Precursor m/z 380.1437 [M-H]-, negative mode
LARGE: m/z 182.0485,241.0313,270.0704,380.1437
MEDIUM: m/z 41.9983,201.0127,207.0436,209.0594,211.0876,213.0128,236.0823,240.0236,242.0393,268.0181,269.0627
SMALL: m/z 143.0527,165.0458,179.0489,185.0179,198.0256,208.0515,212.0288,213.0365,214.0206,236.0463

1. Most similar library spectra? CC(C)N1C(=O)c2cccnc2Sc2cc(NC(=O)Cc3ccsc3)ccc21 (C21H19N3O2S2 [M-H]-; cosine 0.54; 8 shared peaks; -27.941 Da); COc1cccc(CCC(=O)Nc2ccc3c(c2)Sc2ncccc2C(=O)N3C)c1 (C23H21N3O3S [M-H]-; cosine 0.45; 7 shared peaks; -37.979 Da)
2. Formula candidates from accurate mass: C21H23N3O2S (-0.3 ppm), C18H27ClF3NS (+1.3 ppm), C13H27N5O4S2 (+1.4 ppm), C18H21F6NO (-4.6 ppm); 48 CHNOPSFCl formulas within 5 ppm
3. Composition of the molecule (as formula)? C21H23N3O2S
4. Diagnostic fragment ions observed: 41.9983 = cyanate
5. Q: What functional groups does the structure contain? amide, lactam, benzene ring, pyridine
6. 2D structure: N1(CC)C(=O)c2cccnc2Sc2cc(NC(=O)C3CCCCC3)ccc21
7. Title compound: N-(6-ETHYL-5-OXO-5,6-DIHYDROPYRIDO[2,3-B][1,5]BENZOTHIAZEPIN-9-YL)CYCLOHEXANECARBOXAMIDE
8. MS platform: Orbitrap ID-X, MSn scans merged into one pseudo-MS2
9. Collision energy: stepped or merged NCE 20/40/60
